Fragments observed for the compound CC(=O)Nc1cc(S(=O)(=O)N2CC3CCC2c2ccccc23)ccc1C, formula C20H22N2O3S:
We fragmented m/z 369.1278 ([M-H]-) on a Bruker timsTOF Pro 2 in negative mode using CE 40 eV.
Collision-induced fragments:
+++ (above 30% of base peak): 147.068 [C9H9NO-]	327.117 [C18H19N2O2S-]	369.128 [C20H21N2O3S-]	169.021 [C7H7NO2S-]. ++ (5-30%): 105.057. + (below 5%): 239.050	193.022 [C9H7NO2S-]	164.070	299.086 [C16H15N2O2S-]	196.008 [C8H6NO3S-].
